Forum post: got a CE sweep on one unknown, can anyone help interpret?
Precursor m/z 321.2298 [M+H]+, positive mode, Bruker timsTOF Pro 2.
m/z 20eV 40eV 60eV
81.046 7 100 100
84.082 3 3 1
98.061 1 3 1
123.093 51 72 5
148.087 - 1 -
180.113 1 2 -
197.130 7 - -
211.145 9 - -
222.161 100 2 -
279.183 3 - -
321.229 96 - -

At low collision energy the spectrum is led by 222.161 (C12H20N3O+); at high energy, 81.046 (C4H5N2+) takes over.
Question: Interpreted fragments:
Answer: 222.161 C12H20N3O+; 123.093 C7H11N2+; 81.046 C4H5N2+
Question: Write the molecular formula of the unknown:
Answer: C17H28N4O2
Question: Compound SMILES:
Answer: COC1CC(C(=O)N2CCCC2)N(Cc2ccnn2C(C)C)C1
